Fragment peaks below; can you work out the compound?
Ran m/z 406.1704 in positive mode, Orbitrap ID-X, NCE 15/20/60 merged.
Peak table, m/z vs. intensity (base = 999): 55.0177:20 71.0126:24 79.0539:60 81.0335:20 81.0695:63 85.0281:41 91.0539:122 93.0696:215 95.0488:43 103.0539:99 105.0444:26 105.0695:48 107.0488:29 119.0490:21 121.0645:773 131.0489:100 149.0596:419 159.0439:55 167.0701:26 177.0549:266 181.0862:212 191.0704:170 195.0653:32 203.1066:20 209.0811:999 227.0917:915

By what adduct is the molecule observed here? [M+NH4]+
Mass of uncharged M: 388.1369
Composition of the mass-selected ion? C17H28NO10+
Give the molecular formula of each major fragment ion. 227.0917 C11H15O5+; 209.0811 C11H13O4+; 191.0704 C11H11O3+; 181.0862 C10H13O3+; 177.0549 C10H9O3+; 149.0596 C9H9O2+; 121.0645 C8H9O+; 93.0696 C7H9+
Suggest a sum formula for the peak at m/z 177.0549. C10H9O3+
Assign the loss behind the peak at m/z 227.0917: C6H13NO5
What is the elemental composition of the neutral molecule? C17H24O10
RDBE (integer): 6
Chemical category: Terpene glycosides
Natural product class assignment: Terpenoids / Monoterpenoids
Substructure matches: ester, alcohol, methoxy, glycoside
What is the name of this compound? Geniposide
Any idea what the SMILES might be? COC(=O)C1=COC(OC2OC(CO)C(O)C(O)C2O)C2C(CO)=CCC12
In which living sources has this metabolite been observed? Gardenia jasminoides, Rehmannia glutinosa, Lippia alba and others
